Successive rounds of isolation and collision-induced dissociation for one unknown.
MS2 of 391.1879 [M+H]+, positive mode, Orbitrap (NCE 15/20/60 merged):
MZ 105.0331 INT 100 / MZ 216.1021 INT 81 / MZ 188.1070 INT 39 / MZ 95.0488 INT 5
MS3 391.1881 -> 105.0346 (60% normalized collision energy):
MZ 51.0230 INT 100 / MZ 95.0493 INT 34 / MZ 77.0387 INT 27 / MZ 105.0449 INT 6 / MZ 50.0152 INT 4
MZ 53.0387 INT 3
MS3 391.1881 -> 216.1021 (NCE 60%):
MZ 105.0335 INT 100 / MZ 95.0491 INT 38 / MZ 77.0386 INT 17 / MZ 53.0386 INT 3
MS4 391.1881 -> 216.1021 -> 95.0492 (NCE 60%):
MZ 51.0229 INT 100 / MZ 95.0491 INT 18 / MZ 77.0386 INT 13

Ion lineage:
C21H23N6O2+ -(C8H9N5)-> C13H14NO2+ -(C7H7NO)-> C6H7O+
Question: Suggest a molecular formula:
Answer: C21H22N6O2
Question: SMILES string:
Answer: O=C(NCc1nnnn1-c1ccccc1)C1CCCCN1C(=O)c1ccccc1
